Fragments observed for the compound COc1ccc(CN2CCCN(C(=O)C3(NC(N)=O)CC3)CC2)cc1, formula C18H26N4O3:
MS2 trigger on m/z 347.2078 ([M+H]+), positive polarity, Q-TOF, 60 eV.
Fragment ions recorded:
moz = [77.0397, 78.0473, 91.0550, 106.0421, 121.0656];
y = [13, 8, 12, 3, 100];
ann = ["C6H5+", "C6H6+", "C7H7+", "", "C8H9O+"]
